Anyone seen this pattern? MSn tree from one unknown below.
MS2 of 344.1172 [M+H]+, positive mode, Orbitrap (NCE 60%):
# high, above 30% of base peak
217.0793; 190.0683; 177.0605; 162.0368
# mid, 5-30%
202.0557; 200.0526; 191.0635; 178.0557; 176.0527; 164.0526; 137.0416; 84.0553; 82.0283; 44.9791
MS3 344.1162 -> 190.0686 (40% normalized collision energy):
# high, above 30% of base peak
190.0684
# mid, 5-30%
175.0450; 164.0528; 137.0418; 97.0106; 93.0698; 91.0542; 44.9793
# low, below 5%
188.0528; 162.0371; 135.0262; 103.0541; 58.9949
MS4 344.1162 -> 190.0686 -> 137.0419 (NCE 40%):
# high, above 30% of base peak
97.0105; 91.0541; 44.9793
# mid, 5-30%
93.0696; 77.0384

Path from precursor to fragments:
C16H18N5O2S+ -(C5H6N4O2)-> C11H12NS+ -(C3H3N)-> C8H9S+
Q: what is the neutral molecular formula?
C16H17N5O2S
Connectivity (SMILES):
Cc1ccc(C)c2sc(N3CC(OC(=O)c4cn(C)nn4)C3)nc12
